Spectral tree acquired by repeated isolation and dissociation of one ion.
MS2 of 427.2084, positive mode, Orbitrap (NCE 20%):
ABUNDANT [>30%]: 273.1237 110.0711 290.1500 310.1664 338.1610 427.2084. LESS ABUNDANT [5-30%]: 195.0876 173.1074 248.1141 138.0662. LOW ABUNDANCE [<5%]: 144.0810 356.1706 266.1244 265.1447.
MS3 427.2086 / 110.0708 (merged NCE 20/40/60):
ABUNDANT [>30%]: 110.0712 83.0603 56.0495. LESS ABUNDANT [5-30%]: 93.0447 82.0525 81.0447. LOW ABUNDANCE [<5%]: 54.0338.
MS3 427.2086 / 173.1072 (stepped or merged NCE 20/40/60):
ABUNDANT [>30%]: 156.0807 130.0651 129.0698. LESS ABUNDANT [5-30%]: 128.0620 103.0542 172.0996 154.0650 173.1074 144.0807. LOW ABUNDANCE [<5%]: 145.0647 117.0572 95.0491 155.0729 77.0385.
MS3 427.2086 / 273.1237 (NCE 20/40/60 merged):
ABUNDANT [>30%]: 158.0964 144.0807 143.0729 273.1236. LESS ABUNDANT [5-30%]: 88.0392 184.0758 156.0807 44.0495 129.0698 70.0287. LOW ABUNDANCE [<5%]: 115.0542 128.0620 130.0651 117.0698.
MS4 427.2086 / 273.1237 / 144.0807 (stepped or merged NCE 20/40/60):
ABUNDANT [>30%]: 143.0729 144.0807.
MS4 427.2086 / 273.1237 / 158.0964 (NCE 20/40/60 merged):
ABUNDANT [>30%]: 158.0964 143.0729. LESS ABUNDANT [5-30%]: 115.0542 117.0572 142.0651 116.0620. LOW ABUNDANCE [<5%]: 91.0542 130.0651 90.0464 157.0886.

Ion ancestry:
C21H27N6O4+, minus C16H19N3O4 gives C5H8N3+
C21H27N6O4+, minus C10H14N4O4 gives C11H13N2+
C21H27N6O4+, minus C6H10N4O gives C15H17N2O3+, minus C5H7NO3 gives C10H10N+
C21H27N6O4+, minus C6H10N4O gives C15H17N2O3+, minus C4H5NO3 gives C11H12N+
Ionization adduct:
[M+H]+
Elemental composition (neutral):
C21H26N6O4
Molecular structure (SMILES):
Cc1[nH]c2ccccc2c1CC(NC(=O)C(N)Cc1cnc[nH]1)C(=O)NC(C)C(=O)O
Putative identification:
His-[D-2-ME-Trp]-Ala
